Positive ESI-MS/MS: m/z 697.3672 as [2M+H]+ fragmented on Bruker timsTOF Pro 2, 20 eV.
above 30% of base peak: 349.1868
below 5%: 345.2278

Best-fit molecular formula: C17H24N4O4
Total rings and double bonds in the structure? 8
